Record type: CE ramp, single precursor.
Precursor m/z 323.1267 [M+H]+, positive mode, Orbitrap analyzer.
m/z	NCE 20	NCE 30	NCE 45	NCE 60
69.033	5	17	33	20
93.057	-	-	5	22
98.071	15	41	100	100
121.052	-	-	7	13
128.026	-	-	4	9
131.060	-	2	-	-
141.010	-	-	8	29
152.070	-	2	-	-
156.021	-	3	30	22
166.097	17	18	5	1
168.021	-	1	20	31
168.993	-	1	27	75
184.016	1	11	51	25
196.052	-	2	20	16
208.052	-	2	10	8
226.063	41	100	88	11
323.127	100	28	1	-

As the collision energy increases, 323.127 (C15H20ClN4O2+) gives way to 98.071 (C4H8N3+) as the dominant ion.
1. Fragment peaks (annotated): 226.063 C11H13ClNO2+, 196.052 C10H11ClNO+, 184.016 C8H7ClNO2+, 168.993 C7H4ClNO2+, 168.021 C8H7ClNO+, 166.097 C8H12N3O+, 156.021 C7H7ClNO+, 141.010 C7H6ClO+
2. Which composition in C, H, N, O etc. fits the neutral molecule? C15H19ClN4O2
3. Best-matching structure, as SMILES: COc1ccc(Cl)cc1NC(=O)C(C)Cn1nc(C)nc1C
4. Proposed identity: N-(5-chloro-2-methoxyphenyl)-3-(3,5-dimethyl-1H-1,2,4-triazol-1-yl)-2-methylpropanamide
